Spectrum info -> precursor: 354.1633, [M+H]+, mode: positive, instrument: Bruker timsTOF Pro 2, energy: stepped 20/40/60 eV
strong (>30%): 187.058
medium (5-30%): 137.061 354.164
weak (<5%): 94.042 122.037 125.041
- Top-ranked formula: C17H21F2N3O3
- Contained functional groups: methoxy; benzene ring
- Structure, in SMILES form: COc1ccc(CNc2nnc(CC3CCCC3)o2)cc1OC(F)F
